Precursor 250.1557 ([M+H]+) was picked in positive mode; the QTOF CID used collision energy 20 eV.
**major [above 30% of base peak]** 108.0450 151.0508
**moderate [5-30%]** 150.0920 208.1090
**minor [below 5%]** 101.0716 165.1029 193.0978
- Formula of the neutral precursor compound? C13H19N3O2
- Which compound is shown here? N-{[2-(propan-2-yloxy)pyridin-3-yl]methyl}azetidine-1-carboxamide
- Give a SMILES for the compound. CC(C)Oc1ncccc1CNC(=O)N1CCC1
